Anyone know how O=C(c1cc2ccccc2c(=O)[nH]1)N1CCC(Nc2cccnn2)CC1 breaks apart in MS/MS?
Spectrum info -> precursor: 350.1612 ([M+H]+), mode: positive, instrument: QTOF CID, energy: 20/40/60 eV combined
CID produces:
89.040 161
96.056 46 C4H6N3+
117.034 50
144.045 795 C9H6NO+
158.061 61
162.056 34
172.040 315 C10H6NO2+
250.062 46
255.113 68 C15H15N2O2+
267.088 91
350.162 999 C19H20N5O2+
